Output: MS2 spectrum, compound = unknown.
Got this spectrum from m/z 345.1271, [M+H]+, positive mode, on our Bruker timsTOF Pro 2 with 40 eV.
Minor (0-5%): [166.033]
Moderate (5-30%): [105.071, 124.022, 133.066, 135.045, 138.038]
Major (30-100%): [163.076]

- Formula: C18H20N2O3S
- Annotation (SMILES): CC(C)(NC(=O)CSCc1ccccn1)c1ccc2c(c1)OCO2
- Identify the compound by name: N-[2-(1,3-dioxaindan-5-yl)propan-2-yl]-2-{[(pyridin-2-yl)methyl]sulfanyl}acetamide
